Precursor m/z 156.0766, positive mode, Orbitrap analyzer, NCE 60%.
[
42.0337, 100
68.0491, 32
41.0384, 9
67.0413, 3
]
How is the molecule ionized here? [M+H]+. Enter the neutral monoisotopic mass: 155.0695. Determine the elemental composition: C6H9N3O2. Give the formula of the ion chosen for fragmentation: C6H10N3O2+. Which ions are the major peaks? 41.0384 C3H5+. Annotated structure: Cn1cc(CCC(=O)O)nn1.
